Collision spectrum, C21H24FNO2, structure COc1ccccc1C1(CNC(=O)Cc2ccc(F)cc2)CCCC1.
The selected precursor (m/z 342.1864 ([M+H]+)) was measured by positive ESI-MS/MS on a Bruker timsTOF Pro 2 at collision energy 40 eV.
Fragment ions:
MZ	RA
121.065	100.0
91.054	61.3
109.045	32.7
98.097	24.4
154.067	17.0
81.070	12.4
93.070	11.3
Ion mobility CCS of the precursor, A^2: 178.0
